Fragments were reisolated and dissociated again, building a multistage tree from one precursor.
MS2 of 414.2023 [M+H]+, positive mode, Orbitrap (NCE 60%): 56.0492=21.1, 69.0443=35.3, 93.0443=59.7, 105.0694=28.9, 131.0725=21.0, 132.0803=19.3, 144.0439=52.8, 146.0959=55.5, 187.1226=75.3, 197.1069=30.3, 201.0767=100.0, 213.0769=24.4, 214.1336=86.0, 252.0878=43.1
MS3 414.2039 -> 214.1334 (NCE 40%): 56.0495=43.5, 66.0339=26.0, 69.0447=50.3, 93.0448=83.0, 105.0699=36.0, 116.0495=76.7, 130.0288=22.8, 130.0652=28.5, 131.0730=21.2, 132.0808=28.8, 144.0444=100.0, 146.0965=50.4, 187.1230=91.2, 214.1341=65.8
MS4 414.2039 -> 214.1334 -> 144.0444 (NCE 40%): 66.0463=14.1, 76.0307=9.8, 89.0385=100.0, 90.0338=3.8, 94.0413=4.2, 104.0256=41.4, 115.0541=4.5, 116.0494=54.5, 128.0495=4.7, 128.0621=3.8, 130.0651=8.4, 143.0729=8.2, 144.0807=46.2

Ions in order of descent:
C23H24N7O+ -(C10H8N4O)-> C13H16N3+
Formula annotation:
C23H23N7O
Write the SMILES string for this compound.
Cc1ccc(C)c(-n2ncc(NCc3nnc4n(C)c(=O)c5ccccc5n34)c2C)c1
